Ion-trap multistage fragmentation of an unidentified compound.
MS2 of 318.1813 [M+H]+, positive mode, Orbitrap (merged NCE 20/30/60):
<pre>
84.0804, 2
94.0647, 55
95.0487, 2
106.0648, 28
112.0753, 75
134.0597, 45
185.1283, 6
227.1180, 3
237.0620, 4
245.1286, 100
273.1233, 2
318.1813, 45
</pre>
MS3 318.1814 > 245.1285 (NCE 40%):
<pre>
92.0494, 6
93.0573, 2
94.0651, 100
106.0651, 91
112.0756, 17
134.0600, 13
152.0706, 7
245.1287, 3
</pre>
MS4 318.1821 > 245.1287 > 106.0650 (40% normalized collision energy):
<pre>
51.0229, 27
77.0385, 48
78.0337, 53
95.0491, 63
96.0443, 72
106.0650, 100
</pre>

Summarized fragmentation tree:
C17H24N3O3+ -(C3H7NO)-> C14H17N2O2+ -(C7H9NO2)-> C7H8N+
formula: C17H23N3O3
smiles: CN(C)C(=O)C1CC2OCCC2N1C(=O)CCc1cccnc1
